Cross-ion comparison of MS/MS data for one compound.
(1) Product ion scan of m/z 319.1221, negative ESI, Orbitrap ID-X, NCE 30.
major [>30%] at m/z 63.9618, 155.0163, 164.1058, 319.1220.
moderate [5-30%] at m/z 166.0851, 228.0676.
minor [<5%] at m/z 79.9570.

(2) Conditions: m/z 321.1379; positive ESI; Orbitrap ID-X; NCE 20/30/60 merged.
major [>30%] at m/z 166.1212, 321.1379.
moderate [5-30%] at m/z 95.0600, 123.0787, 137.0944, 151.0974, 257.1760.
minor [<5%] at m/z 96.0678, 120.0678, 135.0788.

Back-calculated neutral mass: 320.1294 from 319.1221 as [M-H]-; 320.1306 from 321.1379 as [M+H]+.
1. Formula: C15H20N4O2S
2. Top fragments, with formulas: from the [M+H]+ precursor, 166.1212 C8H14N4+; 151.0974 C7H11N4+; 137.0944 C7H11N3+; 135.0788 C7H9N3+; 123.0787 C6H9N3+
3. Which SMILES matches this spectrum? C(c1ccccc1)S(=O)(=O)Nc1c(C)nc(N(C)C)nc1C
